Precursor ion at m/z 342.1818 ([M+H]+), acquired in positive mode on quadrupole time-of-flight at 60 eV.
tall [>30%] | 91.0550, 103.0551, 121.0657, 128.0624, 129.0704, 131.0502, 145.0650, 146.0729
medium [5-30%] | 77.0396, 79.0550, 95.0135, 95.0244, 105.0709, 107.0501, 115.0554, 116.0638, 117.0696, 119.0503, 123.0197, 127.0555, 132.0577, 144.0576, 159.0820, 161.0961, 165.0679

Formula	C19H23N3O3
Groups	amide, methoxy, benzene ring, pyrrolidine
Smiles	O=c1ccc(C(=O)N2CCCC2c2cccc(OC)c2)nn1CCC
